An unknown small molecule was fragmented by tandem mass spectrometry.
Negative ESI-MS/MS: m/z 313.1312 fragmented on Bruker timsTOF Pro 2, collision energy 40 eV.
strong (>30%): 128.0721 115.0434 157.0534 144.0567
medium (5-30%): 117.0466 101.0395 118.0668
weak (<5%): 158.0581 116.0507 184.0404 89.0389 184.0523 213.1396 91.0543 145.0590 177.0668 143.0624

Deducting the [M-H]- adduct from the precursor gives 313.1312 + 1.0073 = 314.1385 Da.
Even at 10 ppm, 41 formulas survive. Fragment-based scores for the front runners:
C16H18N4O3 +1.9 ppm, 76%
C10H19N8O2P +5.2 ppm, 74%
C9H15FN10O2 +6.8 ppm, 76%
C13H22N4O3S -8.9 ppm, 75%
Parsimony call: C16H18N4O3 (+1.9 ppm, RDBE 10) beats C9H15FN10O2, which covers the fragments equally but needs more heteroatom kinds.
Identify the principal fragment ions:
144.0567 C8H6N3-, loss of C8H11NO3
128.0721 C6H10NO2-, loss of C10H7N3O
Note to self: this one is O=C(O)C1CCCCN1C(=O)Cn1cc(-c2ccccc2)nn1, C16H18N4O3.
